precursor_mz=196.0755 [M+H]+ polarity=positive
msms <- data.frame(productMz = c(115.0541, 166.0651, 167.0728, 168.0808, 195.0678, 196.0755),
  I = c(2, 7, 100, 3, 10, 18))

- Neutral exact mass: 195.0684
- Formula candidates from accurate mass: C13H9NO (-1.0 ppm), C5H13N3O3S (+2.4 ppm), C5H11ClFN5 (-2.4 ppm)
- Proposed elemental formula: C13H9NO
- What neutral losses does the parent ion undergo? CH2O (formaldehyde) to 166.0651
- How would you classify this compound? Organoheterocyclic compounds > Quinolines and derivatives
- Tentative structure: O=c1c2ccccc2[nH]c2ccccc12
- Name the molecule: acridone
- Isolated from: Thamnosma montana
- Which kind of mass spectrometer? Orbitrap ID-X
- Collision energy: 75% (normalized)
